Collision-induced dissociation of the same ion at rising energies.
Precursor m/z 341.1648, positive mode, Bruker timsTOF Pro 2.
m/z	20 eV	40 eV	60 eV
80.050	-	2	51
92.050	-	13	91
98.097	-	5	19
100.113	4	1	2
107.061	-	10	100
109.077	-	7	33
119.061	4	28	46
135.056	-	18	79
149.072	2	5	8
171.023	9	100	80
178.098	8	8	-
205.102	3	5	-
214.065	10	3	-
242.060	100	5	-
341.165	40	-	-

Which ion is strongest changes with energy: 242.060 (C9H12N3O3S+) at the low end, 107.061 (C6H7N2+) at the high end.
Adduct	[M+H]+
Fragments	242.060 C9H12N3O3S+, 135.056 C7H7N2O+, 119.061 C7H7N2+, 109.077 C6H9N2+, 107.061 C6H7N2+, 98.097 C6H12N+, 92.050 C6H6N+, 80.050 C5H6N+
Formula	C15H24N4O3S
Smiles	C1CCCN(S(=O)(=O)N(C)CC(=O)Nc2cccc(C)n2)C1C
